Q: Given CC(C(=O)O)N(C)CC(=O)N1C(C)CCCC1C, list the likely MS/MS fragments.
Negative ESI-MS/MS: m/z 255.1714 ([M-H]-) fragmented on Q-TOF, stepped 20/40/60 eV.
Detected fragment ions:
{"moz": [71.015,73.030,98.061,110.098,114.056,142.049,255.171],
 "I": [2.6,2.1,28.4,2.4,57.6,20.6,100.0],
 "label": ["C3H3O2-","C3H5O2-","C5H8NO-","C7H12N-","C5H8NO2-","C6H8NO3-","C13H23N2O3-"]}
CCS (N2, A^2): 173.9
